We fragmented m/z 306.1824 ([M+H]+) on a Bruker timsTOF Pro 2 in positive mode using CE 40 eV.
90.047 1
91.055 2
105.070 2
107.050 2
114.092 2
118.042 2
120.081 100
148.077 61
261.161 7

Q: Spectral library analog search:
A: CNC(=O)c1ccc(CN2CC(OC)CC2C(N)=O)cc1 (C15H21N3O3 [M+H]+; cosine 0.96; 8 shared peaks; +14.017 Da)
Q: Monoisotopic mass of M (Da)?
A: 305.1739
Q: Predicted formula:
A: C16H23N3O3
Q: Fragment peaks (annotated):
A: 261.161 C15H21N2O2+, 148.077 C9H10NO+, 120.081 C8H10N+
Q: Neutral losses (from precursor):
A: CH3NO (formamide (or NH3 + CO)) to 261.161
Q: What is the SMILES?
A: CNC(=O)c1ccc(CN2CCCC2(COC)C(N)=O)cc1
